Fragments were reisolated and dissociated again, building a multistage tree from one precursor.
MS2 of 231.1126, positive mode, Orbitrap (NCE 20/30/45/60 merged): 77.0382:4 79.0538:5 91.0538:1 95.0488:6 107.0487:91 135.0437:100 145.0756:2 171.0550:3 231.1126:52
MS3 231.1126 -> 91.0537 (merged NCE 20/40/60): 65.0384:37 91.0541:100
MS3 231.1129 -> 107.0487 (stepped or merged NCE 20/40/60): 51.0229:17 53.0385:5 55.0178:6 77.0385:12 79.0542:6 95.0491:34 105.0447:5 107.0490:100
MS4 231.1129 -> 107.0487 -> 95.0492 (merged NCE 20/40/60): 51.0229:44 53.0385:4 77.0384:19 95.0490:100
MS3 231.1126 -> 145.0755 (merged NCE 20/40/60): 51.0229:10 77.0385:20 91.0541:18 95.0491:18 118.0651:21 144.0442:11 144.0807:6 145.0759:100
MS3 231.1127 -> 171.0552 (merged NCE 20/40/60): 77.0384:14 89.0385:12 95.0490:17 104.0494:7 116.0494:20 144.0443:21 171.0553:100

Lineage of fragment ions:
C13H15N2O2+ -(C6H8N2O2)-> C7H7+
C13H15N2O2+ -(C6H8N2O)-> C7H7O+ -(C)-> C6H7O+
C13H15N2O2+ -(C3H8O)-> C10H7N2O+
adduct: [M+H]+
formula: C13H14N2O2
smiles: Cc1cc(C)n(Cc2ccc(C(=O)O)cc2)n1
